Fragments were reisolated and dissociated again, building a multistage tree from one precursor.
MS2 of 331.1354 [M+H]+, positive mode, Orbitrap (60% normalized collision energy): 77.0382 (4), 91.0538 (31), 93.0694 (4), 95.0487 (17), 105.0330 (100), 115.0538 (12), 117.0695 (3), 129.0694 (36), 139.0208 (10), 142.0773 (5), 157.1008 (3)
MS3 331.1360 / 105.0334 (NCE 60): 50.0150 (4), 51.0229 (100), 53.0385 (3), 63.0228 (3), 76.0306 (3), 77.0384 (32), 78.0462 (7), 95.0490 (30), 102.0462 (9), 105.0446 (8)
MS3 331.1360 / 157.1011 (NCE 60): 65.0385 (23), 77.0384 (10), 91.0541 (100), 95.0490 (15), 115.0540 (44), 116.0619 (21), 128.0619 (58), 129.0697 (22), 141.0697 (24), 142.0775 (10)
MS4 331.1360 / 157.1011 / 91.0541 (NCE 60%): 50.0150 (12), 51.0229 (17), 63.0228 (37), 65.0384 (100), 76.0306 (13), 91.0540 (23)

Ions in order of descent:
C19H23O3S+, minus C12H18O2S gives C7H5O+
C19H23O3S+, minus C7H10O3S gives C12H13+, minus C5H6 gives C7H7+
Question: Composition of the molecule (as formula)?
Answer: C19H22O3S
Question: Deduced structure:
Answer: Cc1ccc(S(=O)(=O)CCCCCC(=O)c2ccccc2)cc1
